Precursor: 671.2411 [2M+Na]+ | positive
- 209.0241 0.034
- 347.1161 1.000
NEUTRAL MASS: 324.1256
FORMULA: C14H20N4O3S
RDBE: 7
INSTRUMENT: Bruker timsTOF Pro 2
COLLISION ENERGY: stepped 20/40/60 eV
CCS: 242.4
